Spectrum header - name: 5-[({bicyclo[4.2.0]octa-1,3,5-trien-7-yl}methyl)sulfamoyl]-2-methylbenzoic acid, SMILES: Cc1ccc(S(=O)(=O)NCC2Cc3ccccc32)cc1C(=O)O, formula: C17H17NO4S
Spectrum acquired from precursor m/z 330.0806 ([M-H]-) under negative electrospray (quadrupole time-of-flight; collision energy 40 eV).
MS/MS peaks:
+++ [> 30 %] | 105.0715 [C8H9-], 106.0667, 132.0822 [C9H10N-], 155.0172 [C7H7O2S-], 170.0284 [C7H8NO2S-], 196.0448 [C9H10NO2S-]
++ [5–30 %] | 63.9635 [O2S-], 64.9713 [HO2S-], 79.9814 [H2NO2S-], 91.0559 [C7H7-], 116.0501 [C8H6N-], 130.0668 [C9H8N-]
CCS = 177.4
